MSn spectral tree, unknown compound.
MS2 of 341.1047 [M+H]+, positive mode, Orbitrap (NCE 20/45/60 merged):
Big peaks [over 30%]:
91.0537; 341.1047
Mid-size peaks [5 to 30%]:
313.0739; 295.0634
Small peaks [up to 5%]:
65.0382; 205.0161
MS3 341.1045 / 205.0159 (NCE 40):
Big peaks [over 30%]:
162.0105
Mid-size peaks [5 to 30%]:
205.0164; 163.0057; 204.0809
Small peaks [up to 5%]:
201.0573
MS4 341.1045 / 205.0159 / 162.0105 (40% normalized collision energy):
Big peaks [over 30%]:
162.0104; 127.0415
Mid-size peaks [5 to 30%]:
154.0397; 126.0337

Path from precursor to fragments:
C19H18ClN2O2+, minus C9H12O gives C10H6ClN2O+, minus CHNO gives C9H5ClN+
Formula: C19H17ClN2O2
Smiles: CCOC(=O)c1cnc2c(Cl)cccc2c1NCc1ccccc1
